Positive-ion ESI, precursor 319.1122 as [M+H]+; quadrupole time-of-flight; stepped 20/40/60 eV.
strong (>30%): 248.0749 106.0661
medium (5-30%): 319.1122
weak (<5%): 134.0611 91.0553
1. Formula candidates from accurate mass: C16H18N2O3S (+3.5 ppm), C12H18N2O8 (-4.4 ppm), C8H22N4O5S2 (+5.5 ppm), C12H24ClFO4S (-5.9 ppm), C9H18F3N4O3P (-6.1 ppm); 65 CHNOPSFCl formulas within 10 ppm
2. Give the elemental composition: C16H18N2O3S
3. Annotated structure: CC(N)C(=O)Nc1ccccc1CS(=O)(=O)c1ccccc1
